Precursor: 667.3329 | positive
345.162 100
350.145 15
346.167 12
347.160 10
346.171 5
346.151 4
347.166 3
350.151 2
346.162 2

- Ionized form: [2M+Na]+
- Computed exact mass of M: 322.1715
- Composition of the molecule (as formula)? C17H26N2O2S
- Calculate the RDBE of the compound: 6
- Instrument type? Bruker timsTOF Pro 2
- Which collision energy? 20 eV
- Collision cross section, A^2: 248.6
